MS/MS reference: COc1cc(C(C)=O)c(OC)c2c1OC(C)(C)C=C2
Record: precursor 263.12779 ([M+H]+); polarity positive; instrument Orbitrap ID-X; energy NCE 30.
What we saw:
(206.09442, 100) (221.11798, 58) (43.01790, 32) (189.09148, 13) (161.09641, 10) (263.12836, 9) (245.11777, 7) (233.08176, 7) (191.07097, 7) (205.08652, 6) (185.13303, 6) (203.14357, 5) (231.13884, 5) (217.12299, 5) (174.06793, 4) (129.06998, 3)
